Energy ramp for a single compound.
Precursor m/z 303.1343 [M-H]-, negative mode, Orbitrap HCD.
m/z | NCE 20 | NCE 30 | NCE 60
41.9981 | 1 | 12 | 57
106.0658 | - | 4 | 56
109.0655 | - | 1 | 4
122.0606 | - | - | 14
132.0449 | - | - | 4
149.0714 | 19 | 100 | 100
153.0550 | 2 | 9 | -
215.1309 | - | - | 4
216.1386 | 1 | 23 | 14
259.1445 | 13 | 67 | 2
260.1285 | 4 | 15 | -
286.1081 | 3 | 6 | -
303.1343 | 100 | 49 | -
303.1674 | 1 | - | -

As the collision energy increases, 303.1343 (C16H19N2O4-) gives way to 149.0714 (C8H9N2O-) as the dominant ion.
{"fragments": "260.1285 C15H18NO3-; 259.1445 C15H19N2O2-; 216.1386 C14H18NO-; 149.0714 C8H9N2O-; 122.0606 C7H8NO-; 106.0658 C7H8N-; 41.9981 CNO-", "formula": "C16H20N2O4", "smiles": "NC(=O)Cc1ccc(NC(=O)C2CCCC(C(=O)O)C2)cc1"}
